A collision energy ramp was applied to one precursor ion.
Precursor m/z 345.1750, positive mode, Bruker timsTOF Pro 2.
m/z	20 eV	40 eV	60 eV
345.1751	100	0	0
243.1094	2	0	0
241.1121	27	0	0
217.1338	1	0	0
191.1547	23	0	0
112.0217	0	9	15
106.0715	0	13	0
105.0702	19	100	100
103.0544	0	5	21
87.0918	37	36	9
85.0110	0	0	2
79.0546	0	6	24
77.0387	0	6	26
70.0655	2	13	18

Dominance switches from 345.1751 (C18H25N4OS+) to 105.0702 (C8H9+) across the collision energy range.
Which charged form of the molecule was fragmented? [M+H]+
Main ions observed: 241.1121 C10H17N4OS+, 191.1547 C12H19N2+, 112.0217 C5H6NS+, 105.0702 C8H9+, 103.0544 C8H7+, 87.0918 C4H11N2+, 79.0546 C6H7+, 77.0387 C6H5+
Which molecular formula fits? C18H24N4OS
What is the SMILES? Cc1ncsc1CNC(=O)NC1CCN(C(C)c2ccccc2)C1
